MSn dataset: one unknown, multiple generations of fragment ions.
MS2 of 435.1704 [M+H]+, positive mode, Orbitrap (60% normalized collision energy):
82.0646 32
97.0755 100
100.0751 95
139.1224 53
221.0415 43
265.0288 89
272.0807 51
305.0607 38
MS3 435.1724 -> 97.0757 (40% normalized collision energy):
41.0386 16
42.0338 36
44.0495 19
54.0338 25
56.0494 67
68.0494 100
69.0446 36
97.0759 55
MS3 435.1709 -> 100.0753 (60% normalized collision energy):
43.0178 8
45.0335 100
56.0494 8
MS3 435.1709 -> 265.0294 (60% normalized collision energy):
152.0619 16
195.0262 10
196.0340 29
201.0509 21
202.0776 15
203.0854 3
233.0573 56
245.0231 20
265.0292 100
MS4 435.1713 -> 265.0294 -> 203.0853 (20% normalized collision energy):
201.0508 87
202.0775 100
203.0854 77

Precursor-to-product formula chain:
C23H26F3N2OS+ -(C18H17F3OS)-> C5H9N2+
C23H26F3N2OS+ -(C18H16F3NS)-> C5H10NO+
C23H26F3N2OS+ -(C9H18N2O)-> C14H8F3S+
Formula: C23H25F3N2OS
Smiles: S1c2ccccc2C(=CCCN2CCN(CCO)CC2)c2cc(C(F)(F)F)ccc21
Name: Flupenthixol
